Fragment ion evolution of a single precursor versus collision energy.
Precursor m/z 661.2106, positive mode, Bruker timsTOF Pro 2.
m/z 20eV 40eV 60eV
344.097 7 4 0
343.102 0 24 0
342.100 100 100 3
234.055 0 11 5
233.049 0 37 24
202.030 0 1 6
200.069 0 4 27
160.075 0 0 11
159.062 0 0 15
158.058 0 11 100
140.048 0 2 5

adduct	[2M+Na]+
fragments	233.049 C10H9N4OS+, 160.075 C10H10NO+, 158.058 C8H9NNaO+
formula	C14H17N5O2S
smiles	COc1ccccc1CNC(=O)CSc1nnnn1C1CC1
